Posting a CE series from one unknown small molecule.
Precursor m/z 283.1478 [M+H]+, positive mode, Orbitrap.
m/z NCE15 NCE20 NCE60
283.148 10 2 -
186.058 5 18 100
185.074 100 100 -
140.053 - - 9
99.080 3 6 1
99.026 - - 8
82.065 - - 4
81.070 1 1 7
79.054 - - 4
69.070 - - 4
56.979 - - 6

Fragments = 185.074 C8H13N2OS+
Formula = C14H22N2O2S
Smiles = CC(C)Cc1nc(C(=O)NC2(C)CCOCC2)cs1
